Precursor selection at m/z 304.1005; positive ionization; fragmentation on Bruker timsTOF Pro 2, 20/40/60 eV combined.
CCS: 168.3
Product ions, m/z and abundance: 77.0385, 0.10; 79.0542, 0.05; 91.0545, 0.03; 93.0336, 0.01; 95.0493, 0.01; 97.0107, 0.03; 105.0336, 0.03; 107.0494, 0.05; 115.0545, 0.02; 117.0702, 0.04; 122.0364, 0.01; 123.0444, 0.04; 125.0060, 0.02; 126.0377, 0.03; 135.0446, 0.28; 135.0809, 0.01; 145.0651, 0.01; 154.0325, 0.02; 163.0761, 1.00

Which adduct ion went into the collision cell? [M+H]+
Chemical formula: C16H17NO3S
Structure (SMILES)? O=C(Cc1cccs1)NCc1cccc2c1OCCCO2
